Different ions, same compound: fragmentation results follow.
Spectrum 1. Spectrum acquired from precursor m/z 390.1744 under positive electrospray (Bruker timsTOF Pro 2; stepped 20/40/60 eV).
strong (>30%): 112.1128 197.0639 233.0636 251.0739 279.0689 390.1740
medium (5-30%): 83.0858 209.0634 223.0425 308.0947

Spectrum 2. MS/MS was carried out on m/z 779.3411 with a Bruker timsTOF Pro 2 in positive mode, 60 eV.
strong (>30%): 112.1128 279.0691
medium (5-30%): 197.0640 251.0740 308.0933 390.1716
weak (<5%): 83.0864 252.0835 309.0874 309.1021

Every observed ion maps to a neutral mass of 389.1671 from 390.1744 as [M+H]+, 389.1669 from 779.3411 as [2M+H]+.
formula: C19H21F2N5O2
fragments: from the [M+H]+ precursor, 279.0689 C12H9F2N4O2+, 251.0739 C11H9F2N4O+, 233.0636 C11H7F2N4+, 197.0639 C8H7F2N4+, 112.1128 C7H14N+
name: 1-cyclohexyl-N-[3-(2,6-difluorophenyl)-1H-1,2,4-triazol-5-yl]-5-oxopyrrolidine-3-carboxamide
smiles: O=C(Nc1nc(-c2c(F)cccc2F)n[nH]1)C1CC(=O)N(C2CCCCC2)C1
